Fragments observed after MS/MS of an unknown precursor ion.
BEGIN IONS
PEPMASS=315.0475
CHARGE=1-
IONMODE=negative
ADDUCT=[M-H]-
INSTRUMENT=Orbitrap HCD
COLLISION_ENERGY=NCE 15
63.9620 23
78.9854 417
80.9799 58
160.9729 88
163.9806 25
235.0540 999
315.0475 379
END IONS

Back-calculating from [M-H]-, 315.0475 + 1.0073 yields a neutral mass of 316.0548 Da.
40 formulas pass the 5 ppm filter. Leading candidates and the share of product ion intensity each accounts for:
C12H16N2O4S2 -1.2 ppm, 100%
C7H17ClN6O2S2 +1.5 ppm, 98%
C10H10F2N6O2S -2.0 ppm, 95%
C11H14FN4O2PS -3.6 ppm, 95%
C9H17FN2O5S2 -4.8 ppm, 98%
C12H16N2O4S2 is favoured by the fragmentation data (-1.2 ppm; RDBE 6).
Identify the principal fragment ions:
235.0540 C11H11N2O2S-, loss of CH4O2S
160.9729 C5H5O2S2-, loss of C7H10N2O2
80.9799 C4HS-, loss of C8H14N2O4S
78.9854 CH3O2S-, loss of C11H12N2O2S
Suggested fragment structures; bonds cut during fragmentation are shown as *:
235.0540 *c1cc(C(=O)NCC(=O)N2CCCC2)cs1
160.9729 *c1csc(S(C)(=O)=O)c1
80.9799 *c1csc(*)c1
78.9854 *S(C)(=O)=O
Record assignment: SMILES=CS(=O)(=O)c1cc(C(=O)NCC(=O)N2CCCC2)cs1; formula=C12H16N2O4S2
